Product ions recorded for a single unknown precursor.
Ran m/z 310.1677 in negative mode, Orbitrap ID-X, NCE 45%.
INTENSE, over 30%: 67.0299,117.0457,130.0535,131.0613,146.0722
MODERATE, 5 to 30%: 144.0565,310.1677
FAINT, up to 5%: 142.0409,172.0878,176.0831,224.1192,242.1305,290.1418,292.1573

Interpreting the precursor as [M-H]- gives M = 310.1677 + 1.0073, i.e. 311.1750 Da.
Candidate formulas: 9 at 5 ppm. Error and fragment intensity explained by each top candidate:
C17H21N5O +1.2 ppm, 99%
C14H22FN5O2 -2.5 ppm, 97%
C15H26N3O2P -4.1 ppm, 98%
Equal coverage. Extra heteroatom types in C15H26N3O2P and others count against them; C17H21N5O stands (+1.2 ppm, RDBE 10).
Reading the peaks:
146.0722 C8H8N3-, loss of C9H12N2O
131.0613 C8H7N2-, loss of C9H13N3O
130.0535 C8H6N2-, loss of C9H14N3O
117.0457 C7H5N2-, loss of C10H15N3O
67.0299 C3H3N2-, loss of C14H17N3O
Fragmentation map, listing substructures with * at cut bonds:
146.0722 *NCc1cccc2cn[nH]c12
131.0613 *Cc1cccc2cn[nH]c12
130.0535 *Cc1cccc2cn[nH]c12
117.0457 *c1cccc2cn[nH]c12
What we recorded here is rac-(1R,2R)-2-{[(1H-indazol-7-yl)methyl]amino}-4-[(1H-pyrazol-1-yl)methyl]cyclopentan-1-ol, with formula C17H21N5O and SMILES OC1CC(Cn2cccn2)CC1NCc1cccc2cn[nH]c12.
Any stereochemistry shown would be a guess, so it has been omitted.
